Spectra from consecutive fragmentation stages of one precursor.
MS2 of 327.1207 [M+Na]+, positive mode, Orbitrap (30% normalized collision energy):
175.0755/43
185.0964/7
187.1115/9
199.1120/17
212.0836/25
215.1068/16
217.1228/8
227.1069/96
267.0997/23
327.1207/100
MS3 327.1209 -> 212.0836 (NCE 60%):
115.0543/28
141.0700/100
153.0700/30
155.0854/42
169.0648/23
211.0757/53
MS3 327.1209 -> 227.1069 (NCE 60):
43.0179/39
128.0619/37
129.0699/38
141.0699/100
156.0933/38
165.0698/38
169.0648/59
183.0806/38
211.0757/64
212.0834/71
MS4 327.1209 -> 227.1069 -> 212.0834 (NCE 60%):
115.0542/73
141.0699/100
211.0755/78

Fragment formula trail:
C17H20NaO5+ -(C3H8NaO3)-> C14H12O2+
C17H20NaO5+ -(C2H5NaO3)-> C15H15O2+ -(CH3)-> C14H12O2+
FORMULA: C17H20O5
SMILES: O=C(C)OC1c2c(C)coc2C(=O)C23OC2CCC(C)C13C
NAME: 1,10-Epoxydecompositin
